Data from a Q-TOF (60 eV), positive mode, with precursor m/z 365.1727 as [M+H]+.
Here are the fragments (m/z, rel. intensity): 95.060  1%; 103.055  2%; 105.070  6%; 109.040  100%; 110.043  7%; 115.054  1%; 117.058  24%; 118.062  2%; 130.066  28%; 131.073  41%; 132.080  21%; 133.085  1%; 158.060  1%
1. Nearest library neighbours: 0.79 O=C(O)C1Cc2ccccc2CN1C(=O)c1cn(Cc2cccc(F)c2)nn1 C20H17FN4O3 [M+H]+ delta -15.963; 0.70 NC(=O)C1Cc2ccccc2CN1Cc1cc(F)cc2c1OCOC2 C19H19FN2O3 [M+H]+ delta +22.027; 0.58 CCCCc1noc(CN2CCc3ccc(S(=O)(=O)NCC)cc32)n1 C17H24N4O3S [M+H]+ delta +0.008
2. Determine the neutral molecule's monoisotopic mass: 364.1648
3. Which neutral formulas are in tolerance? C19H20N6O2 (+1.8 ppm), C18H33ClOS2 (-2.0 ppm), C15H28N2O6S (-3.8 ppm), C13H22F2N6O4 (-4.5 ppm); 75 CHNOPSFCl formulas within 10 ppm
4. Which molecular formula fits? C19H20N6O2
5. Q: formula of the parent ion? C19H21N6O2+
6. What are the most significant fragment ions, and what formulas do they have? 131.073 C9H9N+; 130.066 C9H8N+; 109.040 C5H5N2O+
7. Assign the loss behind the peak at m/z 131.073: C10H12N5O2
8. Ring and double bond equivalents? 13
9. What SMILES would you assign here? Cc1cc(C(=O)NCc2ccc3c(c2)CN(C(=O)c2cc(C)n[nH]2)C3)[nH]n1
